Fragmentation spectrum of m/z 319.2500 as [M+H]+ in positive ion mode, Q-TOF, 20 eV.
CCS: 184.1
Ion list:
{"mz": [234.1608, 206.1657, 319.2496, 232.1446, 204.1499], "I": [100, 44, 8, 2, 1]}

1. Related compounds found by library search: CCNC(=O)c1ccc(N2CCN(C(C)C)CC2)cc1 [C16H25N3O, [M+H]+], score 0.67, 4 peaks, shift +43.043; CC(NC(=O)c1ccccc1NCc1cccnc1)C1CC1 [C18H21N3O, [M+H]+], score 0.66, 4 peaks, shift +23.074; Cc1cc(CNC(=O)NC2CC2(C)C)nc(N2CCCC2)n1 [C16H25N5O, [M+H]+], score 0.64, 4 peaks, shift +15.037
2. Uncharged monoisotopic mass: 318.2420
3. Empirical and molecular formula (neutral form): C18H30N4O
4. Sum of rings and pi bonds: 6
5. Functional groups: amide, piperidine, pyrimidine
6. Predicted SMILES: C1CCCN(C(=O)C(C)Nc2nc(C)c(CC(C)C)c(C)n2)C1
7. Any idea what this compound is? 2-{[4,6-dimethyl-5-(2-methylpropyl)pyrimidin-2-yl]amino}-1-(piperidin-1-yl)propan-1-one
